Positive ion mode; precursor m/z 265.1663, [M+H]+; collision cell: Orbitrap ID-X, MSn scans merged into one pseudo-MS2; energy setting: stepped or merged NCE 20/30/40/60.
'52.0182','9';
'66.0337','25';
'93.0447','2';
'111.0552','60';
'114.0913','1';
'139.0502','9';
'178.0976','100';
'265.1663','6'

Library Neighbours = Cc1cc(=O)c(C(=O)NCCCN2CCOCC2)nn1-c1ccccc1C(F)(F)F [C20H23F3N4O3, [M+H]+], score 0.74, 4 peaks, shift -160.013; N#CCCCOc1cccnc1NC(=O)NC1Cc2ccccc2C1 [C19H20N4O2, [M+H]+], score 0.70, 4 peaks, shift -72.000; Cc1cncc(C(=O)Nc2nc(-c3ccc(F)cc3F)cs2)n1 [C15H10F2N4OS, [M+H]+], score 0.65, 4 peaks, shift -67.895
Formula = C13H20N4O2
Smiles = Cc1cnc(C(=O)N(C)CCN2CCOCC2)cn1
Name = N,5-dimethyl-N-[2-(morpholin-4-yl)ethyl]pyrazine-2-carboxamide
